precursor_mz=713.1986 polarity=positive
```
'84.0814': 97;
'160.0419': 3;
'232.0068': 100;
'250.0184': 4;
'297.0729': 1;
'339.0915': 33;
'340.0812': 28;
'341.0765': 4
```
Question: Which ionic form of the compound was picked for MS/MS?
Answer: [2M+H]+
Question: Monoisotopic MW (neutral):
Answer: 356.0943
Question: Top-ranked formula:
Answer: C17H16N4O3S
Question: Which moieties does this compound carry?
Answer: primary amine; benzene ring; thiazole
Question: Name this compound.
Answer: 1-{5-[2-(1,3-dioxaindan-5-yl)-1,3-thiazol-4-yl]-1,2,4-oxadiazol-3-yl}cyclopentan-1-amine
Question: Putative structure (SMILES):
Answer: NC1(c2noc(-c3csc(-c4ccc5c(c4)OCO5)n3)n2)CCCC1
Question: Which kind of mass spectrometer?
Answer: Bruker timsTOF Pro 2
Question: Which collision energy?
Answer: 60 eV
Question: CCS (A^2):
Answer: 262.5
